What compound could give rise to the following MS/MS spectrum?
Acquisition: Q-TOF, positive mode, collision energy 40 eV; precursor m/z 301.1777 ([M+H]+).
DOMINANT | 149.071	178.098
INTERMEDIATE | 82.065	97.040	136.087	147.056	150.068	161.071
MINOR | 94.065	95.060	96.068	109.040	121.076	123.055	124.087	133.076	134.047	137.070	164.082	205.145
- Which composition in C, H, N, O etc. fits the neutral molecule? C15H20N6O
- Report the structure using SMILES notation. Oc1ccc(C2CCCN2Cc2nc(C3CC3)nn2C)nn1
